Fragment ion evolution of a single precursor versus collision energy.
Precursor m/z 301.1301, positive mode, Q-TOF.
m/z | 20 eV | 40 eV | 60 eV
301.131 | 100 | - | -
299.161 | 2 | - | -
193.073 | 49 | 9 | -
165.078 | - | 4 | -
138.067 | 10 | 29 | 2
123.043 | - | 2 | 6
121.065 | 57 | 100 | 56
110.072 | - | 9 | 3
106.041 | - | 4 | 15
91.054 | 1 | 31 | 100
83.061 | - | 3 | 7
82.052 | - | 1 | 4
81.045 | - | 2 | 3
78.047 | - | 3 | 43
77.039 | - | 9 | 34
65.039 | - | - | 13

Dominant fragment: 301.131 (C15H17N4O3+) at low energy, 91.054 (C7H7+) at high energy.
1. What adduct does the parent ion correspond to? [M+H]+
2. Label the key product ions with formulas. 193.073 C8H9N4O2+, 121.065 C8H9O+, 91.054 C7H7+, 78.047 C6H6+, 77.039 C6H5+, 65.039 C5H5+
3. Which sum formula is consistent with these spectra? C15H16N4O3
4. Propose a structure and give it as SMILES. COc1cccc(Cn2c(=O)c3c(ncn3C)n(C)c2=O)c1
